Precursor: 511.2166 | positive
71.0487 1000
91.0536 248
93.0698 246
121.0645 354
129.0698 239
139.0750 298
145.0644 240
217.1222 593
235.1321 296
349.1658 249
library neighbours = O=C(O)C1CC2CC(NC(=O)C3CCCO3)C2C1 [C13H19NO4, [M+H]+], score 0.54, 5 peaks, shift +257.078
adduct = [M+H-H2O]+
formula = C25H36O12
precursor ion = C25H35O11+
fragments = 217.1222 C14H17O2+, 121.0645 C8H9O+, 71.0487 C4H7O+
smiles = OCC=CC#CC#CC=CCCC(CCO)OC1OC(CO)C(O)C(O)C1OC1OCC(O)C(O)C1O
name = Coreoside b
instrument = Orbitrap ID-X
collision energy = NCE 20%
